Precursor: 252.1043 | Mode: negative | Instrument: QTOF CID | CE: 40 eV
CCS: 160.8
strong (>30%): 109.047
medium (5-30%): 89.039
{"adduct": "[M-H]-", "formula": "C13H16FNO3", "fragments": "109.047 C7H6F-; 89.039 C7H5-", "rdbe": "6", "smiles": "C(=O)(c1cc(F)ccc1C)N(CC)CCC(=O)O"}
